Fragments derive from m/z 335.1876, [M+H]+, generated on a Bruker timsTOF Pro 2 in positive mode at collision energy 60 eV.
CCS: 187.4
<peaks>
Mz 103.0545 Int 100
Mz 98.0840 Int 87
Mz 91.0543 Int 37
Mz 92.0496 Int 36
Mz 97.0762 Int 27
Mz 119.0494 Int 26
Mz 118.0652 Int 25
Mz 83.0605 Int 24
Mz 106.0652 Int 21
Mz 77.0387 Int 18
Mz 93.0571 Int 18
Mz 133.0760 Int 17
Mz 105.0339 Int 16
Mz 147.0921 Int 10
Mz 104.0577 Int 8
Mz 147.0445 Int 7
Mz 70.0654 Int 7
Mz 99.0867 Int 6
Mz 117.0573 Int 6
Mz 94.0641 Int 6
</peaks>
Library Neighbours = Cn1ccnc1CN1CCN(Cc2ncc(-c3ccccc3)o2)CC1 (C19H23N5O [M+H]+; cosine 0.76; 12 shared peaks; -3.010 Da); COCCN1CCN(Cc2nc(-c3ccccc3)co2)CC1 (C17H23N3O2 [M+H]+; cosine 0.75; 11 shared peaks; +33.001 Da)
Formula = C20H22N4O
Fragments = 118.0652 C8H8N+; 98.0840 C5H10N2+; 97.0762 C5H9N2+; 92.0496 C6H6N+; 83.0605 C4H7N2+
Diagnostic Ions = 77.0387 = phenyl
Rdbe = 12
Smiles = c1cccc(-c2cnc(CN3CCN(Cc4ccccn4)CC3)o2)c1
